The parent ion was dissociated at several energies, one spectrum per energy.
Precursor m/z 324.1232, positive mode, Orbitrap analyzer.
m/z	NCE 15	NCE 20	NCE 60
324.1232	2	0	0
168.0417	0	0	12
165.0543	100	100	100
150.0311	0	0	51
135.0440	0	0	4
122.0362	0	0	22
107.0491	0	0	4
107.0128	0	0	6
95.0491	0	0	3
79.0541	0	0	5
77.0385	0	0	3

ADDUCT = [M+H]+
FRAGMENTS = 168.0417 C8H8O4+; 165.0543 C9H9O3+; 150.0311 C8H6O3+; 122.0362 C7H6O2+
FORMULA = C19H17NO4
SMILES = COc1cccc(OC)c1C(=O)Oc1cccc2ccc(C)nc12
NAME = GNF-Pf-1456
